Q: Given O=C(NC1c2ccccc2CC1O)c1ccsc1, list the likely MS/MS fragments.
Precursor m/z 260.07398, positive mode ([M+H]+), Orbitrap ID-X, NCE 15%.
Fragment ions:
**Abundant** 128.01604 [C5H6NOS+] 133.06442 [C9H9O+]
**Less abundant** 110.98956 [C5H3OS+] 242.06345 [C14H12NOS+] 260.07410 [C14H14NO2S+]
**Low abundance** 85.01028 [C4H5S+]
